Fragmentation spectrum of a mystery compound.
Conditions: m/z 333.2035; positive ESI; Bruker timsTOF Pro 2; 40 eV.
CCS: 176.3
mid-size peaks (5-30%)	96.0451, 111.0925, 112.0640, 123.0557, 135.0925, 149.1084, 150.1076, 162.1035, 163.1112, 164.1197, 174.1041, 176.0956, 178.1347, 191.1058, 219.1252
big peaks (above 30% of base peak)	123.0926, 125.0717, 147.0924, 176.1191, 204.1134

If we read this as [M+H]+, the neutral should be 333.2035 - 1.0073 = 332.1962 Da.
Exam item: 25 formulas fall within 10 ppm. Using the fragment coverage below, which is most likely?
C16H24N6O2 +0.5 ppm, 98%
C13H25FN6O3 -3.0 ppm, 65%
C14H29N4O3P -4.5 ppm, 65%
C14H23F3N6 +7.8 ppm, 68%
The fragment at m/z 125.0717 argues against C14H23F3N6, since only C16H24N6O2 gives a fit, namely C6H9N2O+.
Going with C16H24N6O2 here - most fragments fit it, +0.5 ppm off, RDBE 8.
Which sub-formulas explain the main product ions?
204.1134 C11H14N3O+, loss of C5H11N3O
176.1191 C10H14N3+, loss of C6H11N3O2
162.1035 C9H12N3+, loss of C7H13N3O2
149.1084 C9H13N2+, loss of C7H12N4O2
147.0924 C9H11N2+, loss of C7H14N4O2
125.0717 C6H9N2O+, loss of C10H16N4O
123.0926 C7H11N2+, loss of C9H14N4O2
Pretty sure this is CCc1noc(CNC2CC(=O)N(C)C2c2c(C)nn(C)c2C)n1 - formula checks out as C16H24N6O2.
